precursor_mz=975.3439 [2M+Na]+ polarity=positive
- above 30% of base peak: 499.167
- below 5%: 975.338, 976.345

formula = C27H28N2O4S
precursor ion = C54H56N4NaO8S2+
instrument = Bruker timsTOF Pro 2
collision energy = 20 eV
ccs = 292.8
